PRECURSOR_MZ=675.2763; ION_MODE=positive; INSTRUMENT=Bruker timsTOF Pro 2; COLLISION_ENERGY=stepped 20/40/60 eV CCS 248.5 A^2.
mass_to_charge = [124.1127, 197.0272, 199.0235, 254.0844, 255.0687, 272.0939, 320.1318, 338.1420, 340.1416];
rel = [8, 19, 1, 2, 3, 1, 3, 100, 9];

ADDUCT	[2M+H]+
FORMULA	C17H23NO4S
SMILES	CCS(=O)(=O)c1cccc(C(=O)N2CC(C)OC3(CCC3)C2)c1
